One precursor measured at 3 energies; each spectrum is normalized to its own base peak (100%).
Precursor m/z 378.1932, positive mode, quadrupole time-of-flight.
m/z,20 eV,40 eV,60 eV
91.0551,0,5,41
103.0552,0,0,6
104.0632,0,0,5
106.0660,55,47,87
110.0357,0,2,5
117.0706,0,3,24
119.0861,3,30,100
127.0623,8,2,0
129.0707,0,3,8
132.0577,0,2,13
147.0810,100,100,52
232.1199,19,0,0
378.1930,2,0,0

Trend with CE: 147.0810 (C10H11O+) dominant early, 119.0861 (C9H11+) dominant late.
Which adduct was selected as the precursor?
[M+H]+
What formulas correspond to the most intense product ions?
232.1199 C11H14N5O+, 147.0810 C10H11O+, 119.0861 C9H11+, 117.0706 C9H9+, 106.0660 C7H8N+, 91.0551 C7H7+
Elemental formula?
C21H23N5O2
Structure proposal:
N(C(=O)NC1CCOc2c(C)cccc21)c1ccn(CCc2ccncc2)n1
